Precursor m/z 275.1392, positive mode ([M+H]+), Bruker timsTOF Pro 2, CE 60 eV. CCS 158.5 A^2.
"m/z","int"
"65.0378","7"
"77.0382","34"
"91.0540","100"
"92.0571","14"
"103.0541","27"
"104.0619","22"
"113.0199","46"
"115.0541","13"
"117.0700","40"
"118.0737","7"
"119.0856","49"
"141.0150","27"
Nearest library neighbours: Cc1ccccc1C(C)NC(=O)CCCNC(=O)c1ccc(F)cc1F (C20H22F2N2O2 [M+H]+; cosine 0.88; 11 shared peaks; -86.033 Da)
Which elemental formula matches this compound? C15H18N2O3
Which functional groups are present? amide, imide, benzene ring
Elucidated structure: Cc1cccc(CCNC(=O)CC2CC(=O)NC2=O)c1
